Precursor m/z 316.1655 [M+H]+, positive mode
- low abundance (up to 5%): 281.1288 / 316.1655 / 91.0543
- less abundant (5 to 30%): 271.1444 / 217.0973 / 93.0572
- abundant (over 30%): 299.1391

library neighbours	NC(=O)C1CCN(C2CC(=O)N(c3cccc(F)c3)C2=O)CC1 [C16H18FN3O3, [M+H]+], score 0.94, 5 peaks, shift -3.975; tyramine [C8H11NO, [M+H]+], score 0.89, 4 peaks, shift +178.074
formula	C17H21N3O3
neutral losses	H3N (ammonia) to 299.1391, CH3NO (formamide (or NH3 + CO)) to 271.1444
groups	amide, imide, tertiary amine, benzene ring, piperidine
smiles	NC(=O)C1CCN(C2CC(=O)N(Cc3ccccc3)C2=O)CC1
instrument	Orbitrap ID-X
collision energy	NCE 30%
